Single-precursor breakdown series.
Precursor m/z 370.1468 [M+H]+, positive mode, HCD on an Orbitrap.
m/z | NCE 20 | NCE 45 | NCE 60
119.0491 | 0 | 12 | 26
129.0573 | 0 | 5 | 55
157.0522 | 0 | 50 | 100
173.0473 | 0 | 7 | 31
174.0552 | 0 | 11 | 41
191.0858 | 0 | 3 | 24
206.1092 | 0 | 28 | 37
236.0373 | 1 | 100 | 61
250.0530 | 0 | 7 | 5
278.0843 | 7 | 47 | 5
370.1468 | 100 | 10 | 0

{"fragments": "278.0843 C14H16NO3S+; 236.0373 C11H10NO3S+; 206.1092 C16H14+; 191.0858 C15H11+", "formula": "C21H23NO3S", "smiles": "CCCN1CC(c2ccc(S(C)(=O)=O)cc2)=C(c2ccc(C)cc2)C1=O", "name": "Imrecoxib"}
